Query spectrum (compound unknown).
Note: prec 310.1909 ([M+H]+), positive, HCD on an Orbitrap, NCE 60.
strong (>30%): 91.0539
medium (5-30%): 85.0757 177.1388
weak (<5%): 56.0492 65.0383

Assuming [M+H]+, subtracting the adduct gives 310.1909 - 1.0073 = 309.1836 Da for the neutral.
Mass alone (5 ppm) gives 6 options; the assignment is C19H23N3O, error -1.6 ppm, RDBE 10.
How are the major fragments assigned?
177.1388 C11H17N2+, loss of C8H7NO
91.0539 C7H7+, loss of C12H17N3O; benzyl/tropylium
85.0757 C4H9N2+, loss of C15H15NO
56.0492 C3H6N+, loss of C16H18N2O
Candidate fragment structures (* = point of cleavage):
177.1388 *N1CCN(Cc2ccccc2)CC1
85.0757 *N1CCN(*)CC1
Formula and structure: C19H23N3O; C(c1ccccc1)N1CCN(C(=O)Nc2cccc(C)c2)CC1
